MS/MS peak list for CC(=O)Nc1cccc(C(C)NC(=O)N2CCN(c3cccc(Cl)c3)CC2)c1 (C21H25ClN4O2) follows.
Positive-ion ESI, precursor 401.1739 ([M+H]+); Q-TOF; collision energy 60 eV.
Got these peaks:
Peak m/z: 154.0424 119.0736 120.0811 197.0843 118.0656 195.0689 140.0269 103.0543 166.0431 162.0912
Int.: 100.0 52.4 38.6 27.9 23.9 6.7 6.2 4.4 4.0 3.8
ion: [C8H9ClN+] [C8H9N+] [C8H10N+] [C10H14ClN2+] [C8H8N+] [C10H12ClN2+] [C7H7ClN+] [C8H7+] [C9H9ClN+] [C10H12NO+]
